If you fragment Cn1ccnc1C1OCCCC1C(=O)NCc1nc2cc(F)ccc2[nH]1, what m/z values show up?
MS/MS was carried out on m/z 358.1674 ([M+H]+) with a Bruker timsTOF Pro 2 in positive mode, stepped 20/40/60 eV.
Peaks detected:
358.168:999[C18H21FN5O2+] 193.098:815[C10H13N2O2+] 167.118:337 149.055:196 121.077:110[C7H9N2+] 147.092:95 111.044:78[C6H7O2+] 149.108:72 165.066:53[C8H9N2O2+] 122.084:50 109.040:50[C5H5N2O+] 175.087:48
